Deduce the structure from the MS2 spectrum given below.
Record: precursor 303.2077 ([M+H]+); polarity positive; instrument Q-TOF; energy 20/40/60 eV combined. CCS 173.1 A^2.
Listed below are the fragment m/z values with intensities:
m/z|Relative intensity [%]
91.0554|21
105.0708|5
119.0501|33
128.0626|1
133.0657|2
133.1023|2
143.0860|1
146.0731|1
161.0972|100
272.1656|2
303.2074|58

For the [M+H]+ case the neutral comes to 303.2077 - 1.0073 = 302.2004 Da.
Mass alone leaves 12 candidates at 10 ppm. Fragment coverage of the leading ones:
C18H26N2O2 +3.3 ppm, 100%
C13H27ClN6 +6.1 ppm, 81%
C11H23FN8O +8.4 ppm, 20%
Best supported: C18H26N2O2, mass error +3.3 ppm, RDBE 7.
Working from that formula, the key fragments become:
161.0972 C11H13O+, loss of C7H14N2O
119.0501 C8H7O+, loss of C10H20N2O
105.0708 C8H9+, loss of C10H18N2O2
91.0554 C7H7+, loss of C11H20N2O2; benzyl/tropylium
Answer: 1-[(2,2-dimethyl-2,3-dihydro-1-benzofuran-7-yl)methyl]-N-methylpiperidine-4-carboxamide; C18H26N2O2; CNC(=O)C1CCN(Cc2cccc3c2OC(C)(C)C3)CC1
